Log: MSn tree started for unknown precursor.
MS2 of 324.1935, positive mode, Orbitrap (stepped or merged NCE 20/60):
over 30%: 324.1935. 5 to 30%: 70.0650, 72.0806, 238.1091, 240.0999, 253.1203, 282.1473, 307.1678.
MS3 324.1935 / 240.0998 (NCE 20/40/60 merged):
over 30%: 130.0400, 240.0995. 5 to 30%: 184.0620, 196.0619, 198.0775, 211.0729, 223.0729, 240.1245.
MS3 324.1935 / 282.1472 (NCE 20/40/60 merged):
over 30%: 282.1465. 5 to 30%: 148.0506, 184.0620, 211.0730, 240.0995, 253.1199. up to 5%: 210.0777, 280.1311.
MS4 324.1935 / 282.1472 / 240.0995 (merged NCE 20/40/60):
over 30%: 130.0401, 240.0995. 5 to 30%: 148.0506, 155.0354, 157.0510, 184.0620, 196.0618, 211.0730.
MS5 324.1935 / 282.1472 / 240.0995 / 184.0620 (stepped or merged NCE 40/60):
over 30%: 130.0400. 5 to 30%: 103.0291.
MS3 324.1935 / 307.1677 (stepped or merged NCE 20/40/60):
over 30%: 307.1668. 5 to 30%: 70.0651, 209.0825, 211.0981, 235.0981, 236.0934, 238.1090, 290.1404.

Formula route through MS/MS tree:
C17H22N7+, minus C6H12 gives C11H10N7+
C17H22N7+, minus C3H6 gives C14H16N7+, minus C3H6 gives C11H10N7+, minus C2H4N2 gives C9H6N5+
C17H22N7+, minus H3N gives C17H19N6+
ADDUCT: [M+H]+
FORMULA: C17H21N7
SMILES: N#Cc1c(N2CCCC2)nc(N)c2c(N)nc(N3CCCC3)cc12
